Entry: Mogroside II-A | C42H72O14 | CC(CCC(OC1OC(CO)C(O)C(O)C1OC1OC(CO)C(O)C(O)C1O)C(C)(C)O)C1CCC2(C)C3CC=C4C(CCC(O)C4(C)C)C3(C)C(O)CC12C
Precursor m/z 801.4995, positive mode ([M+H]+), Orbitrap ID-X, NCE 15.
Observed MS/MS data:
>30% | 145.049; 163.060; 325.113; 423.362; 441.373; 459.383
5-30% | 85.028; 127.039; 179.143; 189.164; 207.175; 289.092; 405.352; 603.425
<5% | 97.028; 127.111; 187.148; 191.179; 233.190; 477.393
